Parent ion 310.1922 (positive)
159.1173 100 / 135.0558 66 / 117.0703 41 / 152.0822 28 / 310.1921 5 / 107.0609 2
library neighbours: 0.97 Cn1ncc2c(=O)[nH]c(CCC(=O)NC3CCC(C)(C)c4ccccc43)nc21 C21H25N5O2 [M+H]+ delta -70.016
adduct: [M+H]+
candidate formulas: C19H23N3O (+2.6 ppm), C18H28ClNO (-3.3 ppm), C9H21F2N9O (+3.9 ppm), C15H29ClFNO2 (-7.0 ppm), C13H28ClN3O3 (+9.7 ppm); 15 CHNOPSFCl formulas within 10 ppm
formula: C19H23N3O
smiles: CC1CCCc2ccccc2C1NC(=O)CCc1cnccn1
instrument: Bruker timsTOF Pro 2
collision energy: 20 eV
ccs: 180.6
